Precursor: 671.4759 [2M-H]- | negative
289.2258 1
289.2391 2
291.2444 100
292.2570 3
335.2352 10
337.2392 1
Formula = C19H32N2O3
Fragments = 335.2352 C19H31N2O3-; 291.2444 C18H31N2O-
Smiles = C(NC(=O)C1(C(=O)O)CCCCCC1)C1CCN(CC2CC2)CC1
Instrument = Bruker timsTOF Pro 2
Collision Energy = 40 eV
Ccs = 270.1
